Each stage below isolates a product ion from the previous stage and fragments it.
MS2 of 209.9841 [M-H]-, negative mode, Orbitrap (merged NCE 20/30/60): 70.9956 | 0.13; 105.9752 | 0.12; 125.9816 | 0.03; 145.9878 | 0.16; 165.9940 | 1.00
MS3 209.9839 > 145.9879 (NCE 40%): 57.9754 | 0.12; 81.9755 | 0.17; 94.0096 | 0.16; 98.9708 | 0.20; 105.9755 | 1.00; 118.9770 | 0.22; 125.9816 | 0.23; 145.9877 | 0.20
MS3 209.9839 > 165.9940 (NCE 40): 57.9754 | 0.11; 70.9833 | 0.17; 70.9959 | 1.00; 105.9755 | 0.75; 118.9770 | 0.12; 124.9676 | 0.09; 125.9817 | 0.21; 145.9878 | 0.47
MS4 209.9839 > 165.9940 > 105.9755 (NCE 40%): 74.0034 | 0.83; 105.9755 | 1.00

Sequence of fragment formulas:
C6H3F3NO2S- -(CHFO2)-> C5H2F2NS-
C6H3F3NO2S- -(CO2)-> C5H3F3NS- -(F3H3)-> C5NS-
{"formula": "C6H4F3NO2S", "smiles": "C(F)(F)(F)c1csc(CC(=O)O)n1"}
